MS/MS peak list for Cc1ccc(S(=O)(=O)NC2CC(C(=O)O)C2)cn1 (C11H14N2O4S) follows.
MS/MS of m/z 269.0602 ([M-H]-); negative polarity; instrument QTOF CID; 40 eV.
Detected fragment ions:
m/z 92.050=100 | 92.054=18 | 107.059=3 | 109.049=6 | 156.010=8 | 156.012=5 | 156.020=4 | 171.025=5 | 171.027=6
